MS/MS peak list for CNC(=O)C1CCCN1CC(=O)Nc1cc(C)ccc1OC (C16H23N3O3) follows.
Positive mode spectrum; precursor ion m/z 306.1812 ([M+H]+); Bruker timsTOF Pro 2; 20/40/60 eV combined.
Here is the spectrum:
large [> 30 %]: 70.0653 [C4H8N+] 82.0652 [C5H8N+] 141.1030 [C7H13N2O+] 247.1451 [C14H19N2O2+]
medium [5–30 %]: 306.1816 [C16H24N3O3+]
small [≤ 5 %]: 110.0604 [C6H8NO+] 134.0605 [C8H8NO+] 135.0681 [C8H9NO+] 147.0681 [C9H9NO+] 150.0918 [C9H12NO+] 190.1232
Ion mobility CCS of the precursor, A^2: 176.7
